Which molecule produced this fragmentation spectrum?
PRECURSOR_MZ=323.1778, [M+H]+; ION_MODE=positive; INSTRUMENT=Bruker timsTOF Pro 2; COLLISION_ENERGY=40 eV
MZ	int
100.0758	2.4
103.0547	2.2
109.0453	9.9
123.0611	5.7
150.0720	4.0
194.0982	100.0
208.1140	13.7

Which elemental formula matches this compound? C17H23FN2O3
What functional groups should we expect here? amide, tertiary amine, benzene ring, morpholine, aryl fluoride
Structure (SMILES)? O=C(C(c1ccccc1F)N1CCOCC1)N1CCCOCC1
